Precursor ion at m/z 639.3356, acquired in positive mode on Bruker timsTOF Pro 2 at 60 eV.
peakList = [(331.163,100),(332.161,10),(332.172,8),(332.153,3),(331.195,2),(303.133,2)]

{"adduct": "[2M+Na]+", "formula": "C16H24N2O4", "fragments": "331.163 C16H24N2NaO4+", "smiles": "CCOC(=O)C1(CCC)CCCN1C(=O)c1nc(C)oc1C", "name": "ethyl 1-(2,5-dimethyl-1,3-oxazole-4-carbonyl)-2-propylpyrrolidine-2-carboxylate"}
